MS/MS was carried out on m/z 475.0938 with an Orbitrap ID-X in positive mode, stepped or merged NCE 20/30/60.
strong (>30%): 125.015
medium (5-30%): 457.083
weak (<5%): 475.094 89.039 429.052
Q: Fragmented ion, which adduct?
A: [M+H]+
Q: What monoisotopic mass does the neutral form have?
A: 474.0862
Q: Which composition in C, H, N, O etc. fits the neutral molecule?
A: C22H20Cl2N4O4
Q: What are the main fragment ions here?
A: 457.083 C22H19Cl2N4O3+; 125.015 C7H6Cl+
Q: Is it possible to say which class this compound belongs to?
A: Imidazopyrimidines / Purines and purine derivatives
Q: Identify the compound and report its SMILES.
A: Cn1c(=O)n(CCCO)c(=O)c2c1nc(Oc1cccc(Cl)c1)n2Cc1ccc(Cl)cc1
